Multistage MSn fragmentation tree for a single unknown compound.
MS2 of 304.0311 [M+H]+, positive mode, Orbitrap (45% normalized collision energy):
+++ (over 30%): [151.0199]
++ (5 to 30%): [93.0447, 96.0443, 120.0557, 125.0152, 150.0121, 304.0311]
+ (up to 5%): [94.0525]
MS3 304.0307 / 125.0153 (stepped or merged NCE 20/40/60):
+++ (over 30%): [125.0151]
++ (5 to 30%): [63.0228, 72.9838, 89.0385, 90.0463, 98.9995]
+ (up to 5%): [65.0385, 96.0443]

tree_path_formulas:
C14H11ClN3OS+, minus C7H5N3OS gives C7H6Cl+
{"formula": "C14H10ClN3OS", "smiles": "C(Sc1nnc2ccccn12)C(=O)c1ccc(Cl)cc1"}
